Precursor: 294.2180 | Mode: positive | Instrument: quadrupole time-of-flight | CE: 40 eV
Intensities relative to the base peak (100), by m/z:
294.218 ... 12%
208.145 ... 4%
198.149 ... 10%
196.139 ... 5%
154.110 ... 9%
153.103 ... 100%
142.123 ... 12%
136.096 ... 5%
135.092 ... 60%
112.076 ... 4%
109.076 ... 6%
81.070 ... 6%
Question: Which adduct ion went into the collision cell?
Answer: [M+H]+
Question: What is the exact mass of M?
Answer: 293.2103
Question: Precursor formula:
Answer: C16H28N3O2+
Question: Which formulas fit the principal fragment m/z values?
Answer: 153.103 C8H13N2O+; 142.123 C8H16NO+; 135.092 C8H11N2+
Question: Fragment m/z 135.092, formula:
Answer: C8H11N2+
Question: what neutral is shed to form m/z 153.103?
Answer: C8H15NO
Question: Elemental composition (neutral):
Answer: C16H27N3O2
Question: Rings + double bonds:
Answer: 5
Question: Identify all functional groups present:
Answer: tertiary amine, morpholine, pyrazole
Question: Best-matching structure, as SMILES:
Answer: Cc1cc(C)n(CC2CN(CC3CCCCO3)CCO2)n1
Question: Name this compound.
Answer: 2-[(3,5-dimethyl-1H-pyrazol-1-yl)methyl]-4-[(oxan-2-yl)methyl]morpholine
